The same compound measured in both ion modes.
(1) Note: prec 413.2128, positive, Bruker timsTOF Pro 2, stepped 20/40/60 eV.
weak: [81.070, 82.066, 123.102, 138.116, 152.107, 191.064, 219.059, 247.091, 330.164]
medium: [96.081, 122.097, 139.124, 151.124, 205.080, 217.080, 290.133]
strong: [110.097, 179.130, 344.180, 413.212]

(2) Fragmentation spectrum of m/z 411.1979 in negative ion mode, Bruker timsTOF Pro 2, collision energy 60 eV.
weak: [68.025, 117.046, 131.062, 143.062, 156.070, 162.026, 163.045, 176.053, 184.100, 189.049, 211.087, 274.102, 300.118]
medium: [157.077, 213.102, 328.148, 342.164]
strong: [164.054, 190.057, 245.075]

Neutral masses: 412.2055 from 413.2128 as [M+H]+, 412.2052 from 411.1979 as [M-H]-.
Empirical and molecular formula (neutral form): C21H28N6OS
Assign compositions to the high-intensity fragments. from the [M-H]- precursor, 342.164 C19H24N3OS-, 328.148 C18H22N3OS-, 245.075 C13H13N2OS-, 190.057 C10H10N2S-, 164.054 C9H10NS-
Structural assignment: N#Cc1c(NC(=O)CCN2CCCCC2Cn2ccnn2)sc2c1CCCCC2
